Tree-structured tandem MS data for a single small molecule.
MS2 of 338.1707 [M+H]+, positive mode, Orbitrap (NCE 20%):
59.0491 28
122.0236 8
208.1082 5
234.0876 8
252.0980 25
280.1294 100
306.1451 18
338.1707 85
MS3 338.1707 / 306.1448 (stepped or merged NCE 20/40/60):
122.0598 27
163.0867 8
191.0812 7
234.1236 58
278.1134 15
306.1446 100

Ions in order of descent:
C16H24N3O5+, minus CH4O gives C15H20N3O4+
{"formula": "C16H23N3O5", "smiles": "CCOC(=O)N1CCN(C(=O)c2ccnc(OCCOC)c2)CC1"}
